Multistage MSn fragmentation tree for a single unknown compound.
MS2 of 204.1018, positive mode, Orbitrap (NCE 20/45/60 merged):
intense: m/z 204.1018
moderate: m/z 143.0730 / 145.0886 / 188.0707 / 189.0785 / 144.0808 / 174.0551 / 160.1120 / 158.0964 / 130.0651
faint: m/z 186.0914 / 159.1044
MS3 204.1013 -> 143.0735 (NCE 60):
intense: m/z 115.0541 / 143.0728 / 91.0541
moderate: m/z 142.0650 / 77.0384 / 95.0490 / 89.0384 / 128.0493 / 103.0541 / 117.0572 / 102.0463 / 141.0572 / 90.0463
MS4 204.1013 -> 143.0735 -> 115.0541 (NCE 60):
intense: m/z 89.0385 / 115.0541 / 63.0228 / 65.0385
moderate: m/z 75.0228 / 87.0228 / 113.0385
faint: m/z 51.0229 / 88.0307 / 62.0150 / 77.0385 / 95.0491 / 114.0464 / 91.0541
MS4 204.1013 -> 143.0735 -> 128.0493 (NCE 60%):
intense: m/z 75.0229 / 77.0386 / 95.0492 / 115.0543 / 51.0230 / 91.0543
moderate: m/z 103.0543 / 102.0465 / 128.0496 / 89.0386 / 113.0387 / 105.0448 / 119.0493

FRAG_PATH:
C12H14NO2+ -(C2H5O2)-> C10H9N+ -(CH2N)-> C9H7+
C12H14NO2+ -(C2H5O2)-> C10H9N+ -(CH3)-> C9H6N+
1. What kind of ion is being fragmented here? [M+H]+
2. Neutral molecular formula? C12H13NO2
3. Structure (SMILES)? c1(C(=O)O)cccc2c1C(C)(C)C(C)=N2
